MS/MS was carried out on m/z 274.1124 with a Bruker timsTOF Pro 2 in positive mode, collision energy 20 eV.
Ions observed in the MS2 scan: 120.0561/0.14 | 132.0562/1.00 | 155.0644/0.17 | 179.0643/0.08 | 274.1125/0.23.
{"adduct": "[M+H]+", "formula": "C13H15N5S", "precursor_ion": "C13H16N5S+", "fragments": "155.0644 C7H11N2S+; 132.0562 C7H6N3+; 120.0561 C6H6N3+", "smiles": "CCCc1cnc(NCc2cnc3cnccn23)s1"}
